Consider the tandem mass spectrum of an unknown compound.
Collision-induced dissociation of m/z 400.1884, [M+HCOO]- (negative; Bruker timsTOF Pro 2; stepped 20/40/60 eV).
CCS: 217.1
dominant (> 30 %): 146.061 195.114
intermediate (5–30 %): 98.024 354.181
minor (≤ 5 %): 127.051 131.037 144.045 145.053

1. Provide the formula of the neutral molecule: C20H25N3O3
2. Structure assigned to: 1-cyclopentyl-N-[2-(4-methyl-1,3-benzoxazol-2-yl)ethyl]-5-oxopyrrolidine-3-carboxamide
3. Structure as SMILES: Cc1cccc2oc(CCNC(=O)C3CC(=O)N(C4CCCC4)C3)nc12
